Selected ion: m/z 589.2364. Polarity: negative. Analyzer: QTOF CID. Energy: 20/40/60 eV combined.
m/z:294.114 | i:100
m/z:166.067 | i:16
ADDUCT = [2M-H]-
FORMULA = C15H18FNO4
FRAGMENTS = 294.114 C15H17FNO4-; 166.067 C9H9FNO-
RDBE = 7
NAME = 1-(4-fluoro-3,5-dimethylbenzoyl)-4-hydroxypiperidine-4-carboxylic acid
SMILES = Cc1cc(C(=O)N2CCC(O)(C(=O)O)CC2)cc(C)c1F
